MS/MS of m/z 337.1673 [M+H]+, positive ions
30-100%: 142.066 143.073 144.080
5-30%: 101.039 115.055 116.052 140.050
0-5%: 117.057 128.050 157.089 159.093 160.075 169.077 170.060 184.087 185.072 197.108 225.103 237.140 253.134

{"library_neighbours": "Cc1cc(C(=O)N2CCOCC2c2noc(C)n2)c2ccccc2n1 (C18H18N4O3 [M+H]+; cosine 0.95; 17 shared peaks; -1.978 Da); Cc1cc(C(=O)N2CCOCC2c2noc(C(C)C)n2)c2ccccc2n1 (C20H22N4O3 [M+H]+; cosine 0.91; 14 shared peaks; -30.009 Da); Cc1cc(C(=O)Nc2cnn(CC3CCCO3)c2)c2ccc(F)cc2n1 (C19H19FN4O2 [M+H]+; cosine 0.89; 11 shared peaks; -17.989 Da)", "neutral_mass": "336.1586", "formula": "C19H20N4O2", "fragments": "185.072 C11H9N2O+, 143.073 C10H9N+, 142.066 C10H8N+, 140.050 C10H6N+, 128.050 C9H6N+", "smiles": "c1cccc2nc(C)cc(C(=O)N3CCCCC3c3noc(C)n3)c12", "name": "2-methyl-4-[2-(5-methyl-1,2,4-oxadiazol-3-yl)piperidine-1-carbonyl]quinoline", "instrument": "Bruker timsTOF Pro 2", "collision_energy": "60 eV"}
